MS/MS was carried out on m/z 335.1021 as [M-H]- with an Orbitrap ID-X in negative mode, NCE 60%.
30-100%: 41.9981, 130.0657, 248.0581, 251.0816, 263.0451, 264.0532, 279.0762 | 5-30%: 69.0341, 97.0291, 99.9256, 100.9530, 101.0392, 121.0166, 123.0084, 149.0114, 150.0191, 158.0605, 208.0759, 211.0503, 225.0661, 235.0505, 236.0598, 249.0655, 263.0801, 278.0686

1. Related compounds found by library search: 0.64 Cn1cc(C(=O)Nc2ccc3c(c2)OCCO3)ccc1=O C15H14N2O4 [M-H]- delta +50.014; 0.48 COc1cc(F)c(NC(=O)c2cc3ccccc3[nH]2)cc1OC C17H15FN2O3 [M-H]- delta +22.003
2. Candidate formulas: C20H17FN2S (-0.8 ppm), C18H19F2O2P (+0.9 ppm), C8H22Cl2N6O4 (+4.2 ppm), C14H19ClF6 (+4.3 ppm), C19H16N2O4 (-4.9 ppm); 44 CHNOPSFCl formulas within 5 ppm
3. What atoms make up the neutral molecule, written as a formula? C19H16N2O4
4. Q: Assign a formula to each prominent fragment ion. 264.0532 C15H8N2O3-, 263.0451 C15H7N2O3-, 251.0816 C15H11N2O2-, 130.0657 C9H8N-, 41.9981 CNO-
5. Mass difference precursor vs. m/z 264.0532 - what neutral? C4H7O
6. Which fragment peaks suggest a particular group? 41.9981 = cyanate
7. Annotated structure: Cn1cc(C(=O)Nc2ccc3c(c2)OCCO3)c2ccccc2c1=O
8. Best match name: CeMMEC1
